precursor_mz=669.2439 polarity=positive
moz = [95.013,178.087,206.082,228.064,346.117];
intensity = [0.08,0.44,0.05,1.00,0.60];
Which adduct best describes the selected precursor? [2M+Na]+
Empirical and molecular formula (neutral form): C18H17N3O3
Connectivity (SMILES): O=C(c1ccoc1)N1CCCCC1c1nc(-c2ccccc2)no1
Name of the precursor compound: 1-(furan-3-carbonyl)-2-(3-phenyl-1,2,4-oxadiazol-5-yl)piperidine
Instrument: Bruker timsTOF Pro 2
Which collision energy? 60 eV
CCS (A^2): 245.2
